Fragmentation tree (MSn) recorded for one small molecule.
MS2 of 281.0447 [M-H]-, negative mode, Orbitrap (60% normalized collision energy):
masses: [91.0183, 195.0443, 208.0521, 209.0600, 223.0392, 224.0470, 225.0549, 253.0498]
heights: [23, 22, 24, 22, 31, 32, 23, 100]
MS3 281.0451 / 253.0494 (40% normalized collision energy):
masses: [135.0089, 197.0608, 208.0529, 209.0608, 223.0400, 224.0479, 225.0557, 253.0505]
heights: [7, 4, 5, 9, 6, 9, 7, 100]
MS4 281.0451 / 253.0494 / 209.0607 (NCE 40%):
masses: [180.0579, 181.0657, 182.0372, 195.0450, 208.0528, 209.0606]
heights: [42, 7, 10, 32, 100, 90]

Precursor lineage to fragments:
C16H9O5-, minus CO gives C15H9O4-, minus CO2 gives C14H9O2-
formula: C16H10O5
np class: Shikimates and Phenylpropanoids / Isoflavonoids
name: Pseudobaptigenin
smiles: O=c1c(-c2ccc3c(c2)OCO3)coc2cc(O)ccc12
